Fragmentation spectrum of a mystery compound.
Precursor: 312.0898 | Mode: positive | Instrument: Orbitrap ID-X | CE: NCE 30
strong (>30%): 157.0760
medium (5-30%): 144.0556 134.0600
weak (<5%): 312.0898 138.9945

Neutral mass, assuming [M+H]+: 312.0898 - 1.0073 = 311.0825 Da.
formula_candidates=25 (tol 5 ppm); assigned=C17H14ClN3O; error=-0.1 ppm; rdbe=12
Interpreting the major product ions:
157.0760 C10H9N2+, loss of C7H6ClNO
138.9945 C7H4ClO+, loss of C10H11N3
Fragment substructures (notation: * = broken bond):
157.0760 *N=C(C)c1ccc2[nH]ccc2c1
138.9945 *C(=O)c1ccc(Cl)cc1
Everything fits CC(=NNC(=O)c1ccc(Cl)cc1)c1ccc2[nH]ccc2c1, a C17H14ClN3O molecule.
